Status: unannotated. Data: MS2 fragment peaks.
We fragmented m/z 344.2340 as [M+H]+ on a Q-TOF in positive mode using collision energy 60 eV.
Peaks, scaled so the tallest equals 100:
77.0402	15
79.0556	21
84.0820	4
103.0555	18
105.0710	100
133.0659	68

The [M+H]+ assignment implies a neutral mass of 344.2340 - 1.0073 = 343.2267 Da.
Elemental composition C20H29N3O2 (+2.2 ppm, RDBE 8), picked from 21 formulas within 10 ppm.
Assign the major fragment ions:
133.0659 C9H9O+, loss of C11H21N3O
105.0710 C8H9+, loss of C12H21N3O2
103.0555 C8H7+, loss of C12H23N3O2
79.0556 C6H7+, loss of C14H23N3O2
77.0402 C6H5+, loss of C14H25N3O2; phenyl
Formula C20H29N3O2 - structure Cc1cc(C)cc(C(=O)N2CCCC(C(=O)N3CCCC(N)C3)C2)c1.
